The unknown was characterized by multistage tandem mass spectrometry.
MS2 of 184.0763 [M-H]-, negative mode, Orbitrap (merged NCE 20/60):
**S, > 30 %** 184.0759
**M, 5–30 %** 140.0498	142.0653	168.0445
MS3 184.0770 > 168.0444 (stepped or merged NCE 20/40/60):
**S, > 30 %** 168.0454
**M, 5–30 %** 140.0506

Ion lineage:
C12H10NO- -(CH4)-> C11H6NO-
Q: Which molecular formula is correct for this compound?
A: C12H11NO
Q: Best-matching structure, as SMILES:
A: CC(=O)C=Cc1c[nH]c2ccccc12
